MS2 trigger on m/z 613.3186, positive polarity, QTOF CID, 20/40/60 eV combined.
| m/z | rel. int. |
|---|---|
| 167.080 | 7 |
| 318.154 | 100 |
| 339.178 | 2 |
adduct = [2M+Na]+
formula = C13H21N5O3
name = N4-(3-ethyl-1-methyl-1H-pyrazol-5-yl)-N2-methylmorpholine-2,4-dicarboxamide
smiles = CCc1cc(NC(=O)N2CCOC(C(=O)NC)C2)n(C)n1
